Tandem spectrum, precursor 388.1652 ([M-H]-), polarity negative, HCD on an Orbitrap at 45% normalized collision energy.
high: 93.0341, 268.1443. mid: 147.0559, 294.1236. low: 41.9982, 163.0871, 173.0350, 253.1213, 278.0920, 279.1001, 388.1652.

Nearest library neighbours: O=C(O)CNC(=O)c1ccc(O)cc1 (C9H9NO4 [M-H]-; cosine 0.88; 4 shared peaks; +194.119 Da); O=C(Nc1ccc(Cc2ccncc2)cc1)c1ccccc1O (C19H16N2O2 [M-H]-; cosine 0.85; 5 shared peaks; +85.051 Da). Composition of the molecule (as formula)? C23H23N3O3. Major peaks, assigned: 294.1236 C17H16N3O2-, 268.1443 C16H18N3O-, 147.0559 C8H7N2O-, 93.0341 C6H5O-. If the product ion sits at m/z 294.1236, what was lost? C6H6O. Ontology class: Benzene and substituted derivatives / Anilides. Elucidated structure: Cc1ccc(NC(=O)c2cccc(N(C)C)c2)cc1NC(=O)c1ccc(O)cc1.
